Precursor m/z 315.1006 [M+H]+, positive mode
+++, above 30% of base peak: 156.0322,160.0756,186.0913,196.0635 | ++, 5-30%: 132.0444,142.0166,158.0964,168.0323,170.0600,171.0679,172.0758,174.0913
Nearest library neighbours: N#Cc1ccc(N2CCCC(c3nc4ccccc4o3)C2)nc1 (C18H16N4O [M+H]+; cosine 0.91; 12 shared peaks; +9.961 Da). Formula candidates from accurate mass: C16H15ClN4O (-0.4 ppm), C19H16F2S (-2.4 ppm), C13H15F5O3 (-2.6 ppm), C14H19FN2OS2 (+3.3 ppm), C9H12ClFN10 (+4.5 ppm); 30 CHNOPSFCl formulas within 5 ppm. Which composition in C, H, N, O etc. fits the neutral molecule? C16H15ClN4O. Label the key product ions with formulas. 196.0635 C9H11ClN3+, 186.0913 C12H12NO+, 172.0758 C11H10NO+, 168.0323 C7H7ClN3+, 160.0756 C10H10NO+, 158.0964 C11H12N+, 156.0322 C6H7ClN3+, 142.0166 C5H5ClN3+. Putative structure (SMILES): c1cccc2oc(C3CCCN(c4ncc(Cl)cn4)C3)nc12. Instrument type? Orbitrap ID-X. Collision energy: NCE 60.
